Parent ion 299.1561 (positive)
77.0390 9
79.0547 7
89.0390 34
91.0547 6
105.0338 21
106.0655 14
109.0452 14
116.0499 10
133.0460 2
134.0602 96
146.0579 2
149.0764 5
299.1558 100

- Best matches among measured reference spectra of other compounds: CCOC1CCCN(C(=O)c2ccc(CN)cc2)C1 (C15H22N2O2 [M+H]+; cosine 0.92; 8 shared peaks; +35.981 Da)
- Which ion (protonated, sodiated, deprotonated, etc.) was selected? [M+H]+
- Identify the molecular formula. C18H19FN2O
- Ion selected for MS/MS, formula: C18H20FN2O+
- Fragment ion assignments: 134.0602 C8H8NO+; 105.0338 C7H5O+; 89.0390 C7H5+
- Any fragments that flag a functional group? 109.0452 = fluorobenzyl, 105.0338 = benzoyl, 91.0547 = benzyl/tropylium, 77.0390 = phenyl
- Hydrogen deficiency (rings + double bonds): 10
- Structure, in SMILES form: CC1c2c(F)cccc2CCN1C(=O)c1ccc(CN)cc1
- What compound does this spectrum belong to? 1-[4-(8-fluoro-1-methyl-1,2,3,4-tetrahydroisoquinoline-2-carbonyl)phenyl]methanamine
- Instrument: Bruker timsTOF Pro 2
- Energy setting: 20/40/60 eV combined
- Collision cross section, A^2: 170.9
